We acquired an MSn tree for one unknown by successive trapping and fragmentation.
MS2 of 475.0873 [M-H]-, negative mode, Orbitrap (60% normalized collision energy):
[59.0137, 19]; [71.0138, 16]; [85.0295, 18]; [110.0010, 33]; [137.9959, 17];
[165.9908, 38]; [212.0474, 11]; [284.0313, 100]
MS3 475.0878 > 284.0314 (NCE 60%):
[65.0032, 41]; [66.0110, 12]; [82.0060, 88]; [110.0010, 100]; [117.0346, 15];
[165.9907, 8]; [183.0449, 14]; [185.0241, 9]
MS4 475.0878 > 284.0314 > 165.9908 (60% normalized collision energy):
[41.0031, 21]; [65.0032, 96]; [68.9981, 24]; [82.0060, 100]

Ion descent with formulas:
C22H19O12- -(C7H11O6)-> C15H8O6-
Based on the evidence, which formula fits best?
C22H20O12
Structural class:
Flavonoid glycosides
Give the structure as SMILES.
COc1c(OC2OC(C(=O)O)C(O)C(O)C2O)cc2oc(-c3ccccc3O)cc(=O)c2c1O
